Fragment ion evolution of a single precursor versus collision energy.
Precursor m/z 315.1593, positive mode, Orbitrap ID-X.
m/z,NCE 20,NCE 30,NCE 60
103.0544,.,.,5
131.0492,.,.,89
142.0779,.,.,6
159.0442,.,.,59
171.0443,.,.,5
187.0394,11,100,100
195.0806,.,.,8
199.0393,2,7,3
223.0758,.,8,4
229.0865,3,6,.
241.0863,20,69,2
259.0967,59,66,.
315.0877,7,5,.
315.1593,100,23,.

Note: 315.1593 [C19H23O4+] is the top peak at low CE, replaced by 187.0394 [C11H7O3+] once the energy is high.
adduct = [M+H]+
fragments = 259.0967 C15H15O4+; 241.0863 C15H13O3+; 187.0394 C11H7O3+; 159.0442 C10H7O2+; 131.0492 C9H7O+
formula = C19H22O4
class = Furanocoumarins
smiles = CC(C)=CCc1c2c(cc3ccc(=O)oc13)CC(C(C)(C)O)O2
